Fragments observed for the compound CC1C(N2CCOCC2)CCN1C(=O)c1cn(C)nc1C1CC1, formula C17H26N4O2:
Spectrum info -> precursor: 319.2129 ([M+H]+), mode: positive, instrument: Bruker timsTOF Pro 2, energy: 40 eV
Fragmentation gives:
strong (above 30% of base peak)	121.0765,149.0715
medium (5-30%)	80.0500,94.0657,108.0448
weak (below 5%)	93.0448,104.0499,106.0530,151.0870
CCS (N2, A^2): 178.8
